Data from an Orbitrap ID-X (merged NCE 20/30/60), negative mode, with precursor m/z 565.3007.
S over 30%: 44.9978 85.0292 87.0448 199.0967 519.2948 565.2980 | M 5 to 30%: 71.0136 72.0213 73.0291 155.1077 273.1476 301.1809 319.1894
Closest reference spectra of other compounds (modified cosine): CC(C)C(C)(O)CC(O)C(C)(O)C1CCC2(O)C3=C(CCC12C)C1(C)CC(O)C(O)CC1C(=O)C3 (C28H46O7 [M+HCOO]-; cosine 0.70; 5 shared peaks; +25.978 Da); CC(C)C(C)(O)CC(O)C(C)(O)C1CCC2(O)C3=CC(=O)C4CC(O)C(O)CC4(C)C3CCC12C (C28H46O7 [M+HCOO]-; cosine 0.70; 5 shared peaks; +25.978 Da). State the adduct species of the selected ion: [M+HCOO]-. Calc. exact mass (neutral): 520.3036. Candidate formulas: C29H44O8 (-2.2 ppm), C21H36F4N10O (+2.9 ppm), C28H51Cl2O2P (+4.1 ppm), C22H41F5N4O4 (-4.4 ppm), C21H42FN8O4P (-4.9 ppm); 90 CHNOPSFCl formulas within 5 ppm. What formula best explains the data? C29H44O8. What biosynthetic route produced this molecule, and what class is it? Terpenoids; Steroids. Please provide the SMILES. CC1OC(=O)C(C)C1CC(O)C(C)(O)C1CCC2(O)C3=CC(=O)C4CC(O)C(O)CC4(C)C3CCC12C. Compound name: Cyasterone. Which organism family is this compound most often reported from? Lamiaceae.
